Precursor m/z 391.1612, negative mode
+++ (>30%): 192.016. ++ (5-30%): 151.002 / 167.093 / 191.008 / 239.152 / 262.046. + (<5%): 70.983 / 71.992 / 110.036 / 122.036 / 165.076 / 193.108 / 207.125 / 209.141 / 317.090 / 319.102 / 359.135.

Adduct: [M-H]-
Formula: C19H25FN4O2S
Precursor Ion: C19H24FN4O2S-
Smiles: CC(C)(CO)N1CCN(CC(=O)Nc2nc(-c3ccc(F)cc3)cs2)CC1
Name: N-[4-(4-fluorophenyl)-1,3-thiazol-2-yl]-2-[4-(1-hydroxy-2-methylpropan-2-yl)piperazin-1-yl]acetamide
Instrument: Bruker timsTOF Pro 2
Collision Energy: 60 eV
Ccs: 202.6
